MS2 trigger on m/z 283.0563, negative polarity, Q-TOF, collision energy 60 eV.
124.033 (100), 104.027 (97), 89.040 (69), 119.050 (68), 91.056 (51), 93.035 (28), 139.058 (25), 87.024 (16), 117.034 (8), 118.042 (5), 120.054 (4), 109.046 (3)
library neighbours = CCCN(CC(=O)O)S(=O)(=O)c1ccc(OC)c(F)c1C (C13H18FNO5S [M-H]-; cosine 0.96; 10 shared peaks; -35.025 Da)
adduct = [M-H]-
formula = C12H13FN2O3S
precursor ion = C12H12FN2O3S-
fragments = 139.058 C8H8FO-; 124.033 C7H5FO-; 119.050 C8H7O-; 117.034 C8H5O-; 104.027 C7H4O-; 91.056 C7H7-; 89.040 C7H5-; 87.024 C7H3-
rdbe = 7
smiles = O(C)c1ccc(S(=O)(=O)NC2(C#N)CC2)c(C)c1F
